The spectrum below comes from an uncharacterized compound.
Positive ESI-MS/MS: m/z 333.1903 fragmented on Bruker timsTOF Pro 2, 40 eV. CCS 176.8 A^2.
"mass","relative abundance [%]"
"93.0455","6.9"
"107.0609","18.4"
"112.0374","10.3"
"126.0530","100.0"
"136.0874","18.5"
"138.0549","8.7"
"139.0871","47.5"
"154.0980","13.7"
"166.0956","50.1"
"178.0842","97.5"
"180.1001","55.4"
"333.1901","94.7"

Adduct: [M+H]+
Formula: C15H23F3N4O
Smiles: COCc1nc(C)cc(NCC2CCCN(CC(F)(F)F)C2)n1
